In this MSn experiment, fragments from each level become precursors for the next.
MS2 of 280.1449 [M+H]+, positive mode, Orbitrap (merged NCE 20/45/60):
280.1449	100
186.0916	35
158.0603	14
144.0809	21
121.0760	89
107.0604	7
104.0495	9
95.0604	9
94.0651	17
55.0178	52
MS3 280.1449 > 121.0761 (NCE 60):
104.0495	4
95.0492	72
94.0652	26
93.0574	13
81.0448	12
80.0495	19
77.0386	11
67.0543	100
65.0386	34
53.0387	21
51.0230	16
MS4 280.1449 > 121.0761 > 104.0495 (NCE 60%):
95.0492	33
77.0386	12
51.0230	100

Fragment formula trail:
C17H18N3O+ -(C10H9NO)-> C7H9N2+ -(H3N)-> C7H6N+
Provide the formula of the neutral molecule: C17H17N3O
Structure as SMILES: Cn1cc(C(=O)C2CCc3nc[nH]c3C2)c2ccccc21
Library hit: Ramosetron
